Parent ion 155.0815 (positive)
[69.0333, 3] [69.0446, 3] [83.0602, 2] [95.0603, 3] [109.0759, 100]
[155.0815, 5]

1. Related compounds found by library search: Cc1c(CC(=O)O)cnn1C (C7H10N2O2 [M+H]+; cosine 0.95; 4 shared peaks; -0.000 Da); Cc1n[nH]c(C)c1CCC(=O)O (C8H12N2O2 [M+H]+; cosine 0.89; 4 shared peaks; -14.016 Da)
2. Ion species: [M+H]+
3. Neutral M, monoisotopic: 154.0742
4. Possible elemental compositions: C7H10N2O2 (0.0 ppm)
5. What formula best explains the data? C7H10N2O2
6. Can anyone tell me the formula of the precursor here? C7H11N2O2+
7. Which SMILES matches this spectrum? Cc1ccnn1C(C)C(=O)O
8. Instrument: Orbitrap ID-X
9. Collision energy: NCE 30
